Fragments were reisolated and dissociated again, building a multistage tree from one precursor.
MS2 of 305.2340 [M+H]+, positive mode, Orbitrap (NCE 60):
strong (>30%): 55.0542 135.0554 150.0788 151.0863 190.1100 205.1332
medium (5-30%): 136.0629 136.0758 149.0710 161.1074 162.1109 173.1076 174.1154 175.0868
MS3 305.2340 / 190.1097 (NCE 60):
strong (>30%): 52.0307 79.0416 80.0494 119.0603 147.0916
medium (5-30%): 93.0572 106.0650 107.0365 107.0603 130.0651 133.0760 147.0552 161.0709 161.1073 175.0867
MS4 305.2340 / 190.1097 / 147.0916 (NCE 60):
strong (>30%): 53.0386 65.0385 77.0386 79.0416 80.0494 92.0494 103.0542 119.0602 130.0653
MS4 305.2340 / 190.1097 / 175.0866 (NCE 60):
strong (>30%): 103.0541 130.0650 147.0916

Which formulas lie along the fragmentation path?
C17H29N4O+, minus C6H15N2 gives C11H14N2O+, minus C2H3O gives C9H11N2+
C17H29N4O+, minus C6H15N2 gives C11H14N2O+, minus CH3 gives C10H11N2O+
formula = C17H28N4O
class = Piperidines / Phenylpiperidines
smiles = COc1cc(N2CCC(N3CCN(C)CC3)CC2)ccc1N
